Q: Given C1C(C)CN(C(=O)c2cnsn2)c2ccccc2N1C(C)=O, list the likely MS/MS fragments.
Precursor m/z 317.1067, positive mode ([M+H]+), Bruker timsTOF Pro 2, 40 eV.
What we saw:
|| m/z || RA || Annotation ||
|| 275.097 || 8 || C13H15N4OS+ ||
|| 257.086 || 14 || C13H13N4S+ ||
|| 215.039 || 8 || C10H7N4S+ ||
|| 203.039 || 5 || C9H7N4S+ ||
|| 162.116 || 100 || C10H14N2+ ||
|| 161.108 || 22 || C10H13N2+ ||
|| 146.085 || 10 || C9H10N2+ ||
|| 144.082 || 7 || C10H10N+ ||
|| 133.077 || 13 || C8H9N2+ ||
|| 132.069 || 7 || C8H8N2+ ||
|| 120.069 || 15 || C7H8N2+ ||
|| 119.061 || 30 || C7H7N2+ ||
